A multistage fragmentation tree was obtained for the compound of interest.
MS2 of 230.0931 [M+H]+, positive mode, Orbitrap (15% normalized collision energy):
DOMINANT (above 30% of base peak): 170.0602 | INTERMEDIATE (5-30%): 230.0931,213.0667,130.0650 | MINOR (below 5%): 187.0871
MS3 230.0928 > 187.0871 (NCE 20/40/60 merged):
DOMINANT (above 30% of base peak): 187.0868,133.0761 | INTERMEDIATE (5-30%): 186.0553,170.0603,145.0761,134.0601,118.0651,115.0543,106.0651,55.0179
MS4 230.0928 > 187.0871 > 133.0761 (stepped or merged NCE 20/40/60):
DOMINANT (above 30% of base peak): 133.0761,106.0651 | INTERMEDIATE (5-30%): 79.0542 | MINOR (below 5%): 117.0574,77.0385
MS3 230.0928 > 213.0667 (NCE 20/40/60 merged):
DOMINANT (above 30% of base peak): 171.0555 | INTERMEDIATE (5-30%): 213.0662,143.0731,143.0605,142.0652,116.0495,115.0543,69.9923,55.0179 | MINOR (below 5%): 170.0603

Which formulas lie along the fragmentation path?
C12H12N3O2+ -(CHNO)-> C11H11N2O+ -(C3H2O)-> C8H9N2+
C12H12N3O2+ -(H3N)-> C12H9N2O2+
Formula	C12H11N3O2
Class	Indoles
Smiles	NC1=NC(=O)C(Cc2c[nH]c3ccccc23)O1
Name	(5R)-2-imino-5-(1H-indol-3-ylmethyl)-5H-1,3-oxazol-4-ol
Reported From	Streptomyces griseus
